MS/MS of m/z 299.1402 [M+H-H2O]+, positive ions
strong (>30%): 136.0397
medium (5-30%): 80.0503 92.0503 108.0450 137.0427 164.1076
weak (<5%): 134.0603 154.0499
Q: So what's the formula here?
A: C17H20N2O4
Q: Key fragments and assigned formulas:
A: 136.0397 C7H6NO2+; 108.0450 C6H6NO+; 92.0503 C6H6N+; 80.0503 C5H6N+
Q: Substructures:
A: amide, pyridine, morpholine, furan
Q: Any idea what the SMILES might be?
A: CC(C)Oc1cncc(C(=O)N2CCOC(c3ccco3)C2)c1
Q: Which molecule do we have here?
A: 2-(furan-2-yl)-4-[5-(propan-2-yloxy)pyridine-3-carbonyl]morpholine
Q: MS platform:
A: Bruker timsTOF Pro 2
Q: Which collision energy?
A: 40 eV
Q: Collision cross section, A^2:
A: 170.4
